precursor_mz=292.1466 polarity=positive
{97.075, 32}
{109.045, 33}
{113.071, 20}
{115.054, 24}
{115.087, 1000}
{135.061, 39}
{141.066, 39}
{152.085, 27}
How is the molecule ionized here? [M+H]+
Candidate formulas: C12H19F2N3O3 (-0.4 ppm), C15H18FN3O2 (+3.5 ppm), C10H19ClFN7 (+6.4 ppm), C13H26NO2PS (-9.8 ppm); 21 CHNOPSFCl formulas within 10 ppm
Write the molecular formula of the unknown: C15H18FN3O2
Assign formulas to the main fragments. 141.066 C6H9N2O2+, 135.061 C9H8F+, 115.087 C5H11N2O+, 109.045 C7H6F+, 97.075 C5H9N2+
Any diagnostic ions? 109.045 = fluorobenzyl
Which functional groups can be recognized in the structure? lactam, urea, benzene ring, aryl fluoride
Structure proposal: CN1CCC(NC(=O)NC2CC2c2cccc(F)c2)C1=O
MS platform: Bruker timsTOF Pro 2
CE: 20/40/60 eV combined
Collision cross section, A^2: 165.9
